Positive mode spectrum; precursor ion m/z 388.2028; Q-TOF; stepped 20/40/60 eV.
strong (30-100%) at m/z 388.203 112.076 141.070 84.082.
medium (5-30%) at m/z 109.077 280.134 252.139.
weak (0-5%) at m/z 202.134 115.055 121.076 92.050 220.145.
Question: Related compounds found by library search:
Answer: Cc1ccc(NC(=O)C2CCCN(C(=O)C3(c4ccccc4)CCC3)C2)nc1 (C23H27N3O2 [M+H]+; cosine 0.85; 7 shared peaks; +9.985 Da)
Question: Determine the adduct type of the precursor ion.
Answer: [M+H]+
Question: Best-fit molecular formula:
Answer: C24H25N3O2
Question: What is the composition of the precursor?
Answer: C24H26N3O2+
Question: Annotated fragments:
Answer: 141.070 C11H9+, 112.076 C6H10NO+, 84.082 C5H10N+
Question: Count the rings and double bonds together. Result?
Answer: 14
Question: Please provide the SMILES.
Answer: Cc1cccc(NC(=O)C2CCCN(C(=O)Cc3cccc4ccccc34)C2)n1
